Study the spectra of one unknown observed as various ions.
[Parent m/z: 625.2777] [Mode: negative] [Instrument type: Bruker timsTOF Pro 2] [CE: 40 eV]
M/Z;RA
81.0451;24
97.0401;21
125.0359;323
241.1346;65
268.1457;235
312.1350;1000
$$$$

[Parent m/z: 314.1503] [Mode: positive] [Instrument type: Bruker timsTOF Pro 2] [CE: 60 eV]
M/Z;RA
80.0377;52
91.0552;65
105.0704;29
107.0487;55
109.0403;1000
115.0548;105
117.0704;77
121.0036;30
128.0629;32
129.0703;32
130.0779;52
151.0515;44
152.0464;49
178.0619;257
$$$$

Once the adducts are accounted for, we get 313.1425 from 625.2777 as [2M-H]-, 313.1430 from 314.1503 as [M+H]+.
FORMULA	C17H19N3O3
FRAGMENTS	from the [2M-H]- precursor, 312.1350 C17H18N3O3-; 268.1457 C16H18N3O-; 125.0359 C5H5N2O2-
SMILES	Cn1nc(C(=O)O)cc1C(=O)NC1CC(C)(c2ccccc2)C1
